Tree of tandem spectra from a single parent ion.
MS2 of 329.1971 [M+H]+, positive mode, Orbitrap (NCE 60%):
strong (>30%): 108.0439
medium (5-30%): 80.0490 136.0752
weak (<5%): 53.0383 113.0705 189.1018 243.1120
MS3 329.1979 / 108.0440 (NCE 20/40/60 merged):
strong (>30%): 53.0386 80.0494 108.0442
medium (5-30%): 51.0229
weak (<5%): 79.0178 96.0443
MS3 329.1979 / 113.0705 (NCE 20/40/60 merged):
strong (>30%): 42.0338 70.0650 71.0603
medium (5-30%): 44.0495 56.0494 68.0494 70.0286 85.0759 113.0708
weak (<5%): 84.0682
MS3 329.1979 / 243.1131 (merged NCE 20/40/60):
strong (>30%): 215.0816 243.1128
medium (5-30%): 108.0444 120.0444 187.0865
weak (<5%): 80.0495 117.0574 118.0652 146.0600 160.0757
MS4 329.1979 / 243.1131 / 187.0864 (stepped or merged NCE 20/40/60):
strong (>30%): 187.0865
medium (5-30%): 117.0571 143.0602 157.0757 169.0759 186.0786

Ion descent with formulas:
C18H25N4O2+, minus C12H19N3O gives C6H6NO+
C18H25N4O2+, minus C13H16N2O gives C5H9N2O+
1. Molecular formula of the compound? C18H24N4O2
2. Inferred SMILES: CCOc1ccc(CN2CCN(C(=O)c3cccn3C)CC2)cn1
3. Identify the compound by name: 1-[(6-ETHOXYPYRIDIN-3-YL)METHYL]-4-(1-METHYL-1H-PYRROLE-2-CARBONYL)PIPERAZINE
